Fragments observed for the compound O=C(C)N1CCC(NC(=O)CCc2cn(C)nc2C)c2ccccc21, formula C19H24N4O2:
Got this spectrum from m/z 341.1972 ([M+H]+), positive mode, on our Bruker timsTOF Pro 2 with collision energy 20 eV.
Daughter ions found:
132.0818 | 61 <C9H10N+>
168.1140 | 60 <C8H14N3O+>
174.0920 | 1000 <C11H12NO+>
341.1985 | 309 <C19H25N4O2+>
CCS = 170.1
